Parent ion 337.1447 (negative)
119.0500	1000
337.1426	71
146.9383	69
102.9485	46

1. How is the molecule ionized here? [M-H]-
2. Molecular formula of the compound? C21H22O4
3. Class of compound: Phenylpropanoids and polyketides > Flavonoids > Flavans
4. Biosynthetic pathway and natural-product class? Shikimates and Phenylpropanoids / Flavonoids / Flavanones
5. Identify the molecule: Bavachinin
6. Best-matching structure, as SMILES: COc1cc2c(cc1CC=C(C)C)C(=O)CC(c1ccc(O)cc1)O2
7. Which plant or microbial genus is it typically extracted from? Cullen
8. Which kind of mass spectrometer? Orbitrap ID-X
9. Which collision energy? NCE 30%
